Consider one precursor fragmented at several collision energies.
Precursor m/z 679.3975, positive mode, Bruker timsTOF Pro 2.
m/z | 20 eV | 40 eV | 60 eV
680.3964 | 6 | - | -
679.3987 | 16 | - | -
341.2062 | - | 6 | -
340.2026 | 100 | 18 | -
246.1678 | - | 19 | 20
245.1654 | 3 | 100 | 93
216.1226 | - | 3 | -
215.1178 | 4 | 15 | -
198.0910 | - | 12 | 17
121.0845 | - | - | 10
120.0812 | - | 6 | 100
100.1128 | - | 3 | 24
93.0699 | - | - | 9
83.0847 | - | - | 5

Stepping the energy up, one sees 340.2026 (C20H26N3O2+) lose its lead to 120.0812 (C8H10N+).
Adduct	[2M+H]+
Fragments	340.2026 C20H26N3O2+; 245.1654 C15H21N2O+; 215.1178 C13H15N2O+; 198.0910 C13H12NO+; 120.0812 C8H10N+; 100.1128 C6H14N+
Formula	C20H25N3O2
Smiles	O=C(NCc1ccc(Cn2ccccc2=O)cc1)NCC1CCCC1
Name	3-(cyclopentylmethyl)-1-({4-[(2-oxo-1,2-dihydropyridin-1-yl)methyl]phenyl}methyl)urea
